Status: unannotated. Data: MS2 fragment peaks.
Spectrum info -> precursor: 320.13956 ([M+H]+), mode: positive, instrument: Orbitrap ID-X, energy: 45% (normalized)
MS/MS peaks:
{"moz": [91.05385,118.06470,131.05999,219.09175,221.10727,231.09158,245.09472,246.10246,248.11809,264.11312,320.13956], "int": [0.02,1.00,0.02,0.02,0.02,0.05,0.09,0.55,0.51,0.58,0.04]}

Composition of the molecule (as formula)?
C19H17N3O2
What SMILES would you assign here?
CCOC(=O)c1nc(N2CCc3ccccc32)c2ccccc2n1
